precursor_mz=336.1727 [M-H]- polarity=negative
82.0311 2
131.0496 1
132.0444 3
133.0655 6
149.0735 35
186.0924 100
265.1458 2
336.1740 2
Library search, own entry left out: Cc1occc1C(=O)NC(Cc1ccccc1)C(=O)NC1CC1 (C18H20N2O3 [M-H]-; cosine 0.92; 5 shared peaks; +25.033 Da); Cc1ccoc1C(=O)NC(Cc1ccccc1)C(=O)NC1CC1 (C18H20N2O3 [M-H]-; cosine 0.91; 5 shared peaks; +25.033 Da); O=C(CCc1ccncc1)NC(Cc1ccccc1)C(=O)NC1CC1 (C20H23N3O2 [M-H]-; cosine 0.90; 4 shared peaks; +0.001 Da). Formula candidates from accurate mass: C20H23N3O2 (+2.8 ppm), C14H25F2N3O4 (-4.0 ppm), C15H23F4N3O (+6.7 ppm), C15H21F2N7 (-7.9 ppm); 29 CHNOPSFCl formulas within 10 ppm. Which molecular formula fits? C20H23N3O2. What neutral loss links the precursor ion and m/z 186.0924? C8H10N2O. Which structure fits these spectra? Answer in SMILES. O=C(CCc1ccccn1)NC(Cc1ccccc1)C(=O)NC1CC1. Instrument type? Bruker timsTOF Pro 2. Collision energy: 20 eV. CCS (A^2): 183.4.
